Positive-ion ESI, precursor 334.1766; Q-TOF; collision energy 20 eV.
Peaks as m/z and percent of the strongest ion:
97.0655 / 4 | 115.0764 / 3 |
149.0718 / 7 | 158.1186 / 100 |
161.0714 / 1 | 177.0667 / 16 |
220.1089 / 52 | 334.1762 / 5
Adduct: [M+H]+
Formula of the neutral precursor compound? C17H23N3O4
Structure, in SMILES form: COc1ccc(-c2noc(CN(C)C3(CO)CCOCC3)n2)cc1
